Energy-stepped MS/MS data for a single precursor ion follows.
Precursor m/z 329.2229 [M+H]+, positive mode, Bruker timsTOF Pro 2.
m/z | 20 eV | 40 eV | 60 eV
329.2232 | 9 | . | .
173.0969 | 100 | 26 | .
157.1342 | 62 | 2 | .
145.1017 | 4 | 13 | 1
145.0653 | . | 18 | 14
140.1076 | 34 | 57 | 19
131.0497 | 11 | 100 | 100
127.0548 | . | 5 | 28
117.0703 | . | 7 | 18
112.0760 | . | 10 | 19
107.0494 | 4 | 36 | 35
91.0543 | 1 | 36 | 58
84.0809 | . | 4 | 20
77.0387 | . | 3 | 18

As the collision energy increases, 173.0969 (C12H13O+) gives way to 131.0497 (C9H7O+) as the dominant ion.
{"fragments": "173.0969 C12H13O+; 157.1342 C8H17N2O+; 145.1017 C11H13+; 145.0653 C10H9O+; 140.1076 C8H14NO+; 131.0497 C9H7O+; 127.0548 C10H7+; 117.0703 C9H9+", "formula": "C20H28N2O2", "smiles": "O=C1CCCCN1CCCNC1CC2(CCC2)Oc2ccccc21"}
